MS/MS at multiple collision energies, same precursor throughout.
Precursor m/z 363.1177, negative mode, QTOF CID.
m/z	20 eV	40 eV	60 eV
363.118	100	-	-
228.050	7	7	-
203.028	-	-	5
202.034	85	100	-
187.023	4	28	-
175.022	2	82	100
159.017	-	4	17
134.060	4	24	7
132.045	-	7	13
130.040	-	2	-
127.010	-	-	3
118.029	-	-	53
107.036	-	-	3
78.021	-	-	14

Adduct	[M-H]-
Fragments	202.034 C6H3F3N5-, 187.023 C6H2F3N4-, 134.060 C8H8NO-, 132.045 C8H6NO-, 118.029 C7H4NO-
Formula	C16H15F3N6O
Smiles	Oc1ccccc1N1CCN(c2ccc3nnc(C(F)(F)F)n3n2)CC1
Name	2-{4-[3-(trifluoromethyl)-[1,2,4]triazolo[4,3-b]pyridazin-6-yl]piperazin-1-yl}phenol
